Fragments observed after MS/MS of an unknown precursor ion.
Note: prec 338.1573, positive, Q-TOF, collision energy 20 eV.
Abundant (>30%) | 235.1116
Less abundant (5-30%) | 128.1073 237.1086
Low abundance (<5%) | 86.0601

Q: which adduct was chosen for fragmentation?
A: [M+H]+
Q: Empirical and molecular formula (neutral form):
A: C13H27N3O3S2
Q: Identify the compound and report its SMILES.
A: S1CCN(S(=O)(=O)CCNC(=O)N(CCC)CCC)CC1
